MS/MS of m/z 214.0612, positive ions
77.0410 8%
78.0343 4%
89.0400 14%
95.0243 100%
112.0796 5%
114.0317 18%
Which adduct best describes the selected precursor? [M+H-CH3OH]+. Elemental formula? C12H11N3O3. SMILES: COC(=O)c1cccc(NC(=O)c2cc[nH]n2)c1. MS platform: Bruker timsTOF Pro 2. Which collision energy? 60 eV. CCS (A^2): 143.3.
